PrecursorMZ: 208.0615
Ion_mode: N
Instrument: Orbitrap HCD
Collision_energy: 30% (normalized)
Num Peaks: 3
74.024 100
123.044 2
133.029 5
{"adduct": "[M-H]-", "formula": "C10H11NO4", "precursor_ion": "C10H10NO4-", "fragments": "74.024 C2H4NO2-", "smiles": "O=C(O)CNC(=O)Cc1ccc(O)cc1", "name": "4-Hydroxyphenylacetylglycine"}
